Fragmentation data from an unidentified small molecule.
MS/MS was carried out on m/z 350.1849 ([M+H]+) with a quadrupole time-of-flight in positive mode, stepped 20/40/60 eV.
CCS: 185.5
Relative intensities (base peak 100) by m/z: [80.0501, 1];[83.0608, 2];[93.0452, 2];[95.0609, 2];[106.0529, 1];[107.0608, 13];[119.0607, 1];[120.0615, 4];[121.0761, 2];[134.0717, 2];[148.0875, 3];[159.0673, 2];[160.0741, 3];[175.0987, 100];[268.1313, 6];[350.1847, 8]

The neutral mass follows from [M+H]+ as 350.1849 - 1.0073 = 349.1776 Da.
We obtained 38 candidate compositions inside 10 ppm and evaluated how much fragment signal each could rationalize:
C16H24ClN7 -1.6 ppm, 92%
C17H19N9 +3.7 ppm, 96%
C14H23N9S -6.0 ppm, 92%
The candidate C17H19N9 wins on explained fragment intensity; error +3.7 ppm, RDBE 13.
Main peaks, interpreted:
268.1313 C13H14N7+, loss of C4H6N2
175.0987 C9H11N4+, loss of C8H9N5
Here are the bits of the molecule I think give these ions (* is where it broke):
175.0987 *C(c1nccn1C)c1nccn1C
Result: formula C17H19N9, SMILES Cn1ccnc1C(Nc1ncnc2c1ncn2C1CC1)c1nccn1C
